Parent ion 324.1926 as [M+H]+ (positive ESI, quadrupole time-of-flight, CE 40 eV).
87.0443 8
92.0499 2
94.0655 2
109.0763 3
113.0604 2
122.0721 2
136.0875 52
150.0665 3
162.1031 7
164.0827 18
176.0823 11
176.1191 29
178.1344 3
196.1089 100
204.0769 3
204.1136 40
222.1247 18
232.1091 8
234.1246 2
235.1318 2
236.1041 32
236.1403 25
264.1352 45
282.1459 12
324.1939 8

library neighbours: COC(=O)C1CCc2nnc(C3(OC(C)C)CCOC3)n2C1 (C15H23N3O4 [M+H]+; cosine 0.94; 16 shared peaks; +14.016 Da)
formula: C16H25N3O4
fragments: 264.1352 C13H18N3O3+; 236.1403 C12H18N3O2+; 236.1041 C11H14N3O3+; 204.1136 C11H14N3O+; 196.1089 C9H14N3O2+; 176.1191 C10H14N3+; 164.0827 C8H10N3O+; 136.0875 C7H10N3+
smiles: COC(=O)C1CCc2nnc(C3(OC(C)C)CCOC3)n2CC1
name: methyl 3-[3-(propan-2-yloxy)oxolan-3-yl]-5H,6H,7H,8H,9H-[1,2,4]triazolo[4,3-a]azepine-7-carboxylate
